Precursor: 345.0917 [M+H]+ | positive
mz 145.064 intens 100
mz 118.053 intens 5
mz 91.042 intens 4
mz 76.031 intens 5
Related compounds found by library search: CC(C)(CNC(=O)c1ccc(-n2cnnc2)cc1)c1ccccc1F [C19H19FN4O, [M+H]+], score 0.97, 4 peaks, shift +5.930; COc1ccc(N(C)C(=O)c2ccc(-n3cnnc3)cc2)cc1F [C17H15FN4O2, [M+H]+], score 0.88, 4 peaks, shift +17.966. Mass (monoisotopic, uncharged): 344.0840. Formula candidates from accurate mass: C17H14ClFN4O (+1.2 ppm), C12H22FO6PS (-4.2 ppm), C19H14F2O4 (-4.6 ppm), C12H14F2N6O2S (-6.6 ppm); 102 CHNOPSFCl formulas within 10 ppm. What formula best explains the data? C17H14ClFN4O. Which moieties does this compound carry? amide; benzene ring; aryl fluoride; aryl chloride. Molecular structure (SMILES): O=C(NCCc1c(F)cccc1Cl)c1ccc(-n2cnnc2)cc1. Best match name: N-[2-(2-chloro-6-fluorophenyl)ethyl]-4-(4H-1,2,4-triazol-4-yl)benzamide. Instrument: Bruker timsTOF Pro 2. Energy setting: 60 eV. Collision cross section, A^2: 190.2.
